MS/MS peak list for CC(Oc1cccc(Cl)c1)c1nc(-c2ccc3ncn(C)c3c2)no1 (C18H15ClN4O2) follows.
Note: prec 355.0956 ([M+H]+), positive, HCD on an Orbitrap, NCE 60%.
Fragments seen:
peak_mz <- c(135.0441, 158.0711, 173.0821, 174.0662, 227.0926, 228.1005)
i <- c(2, 87, 4, 4, 100, 10)
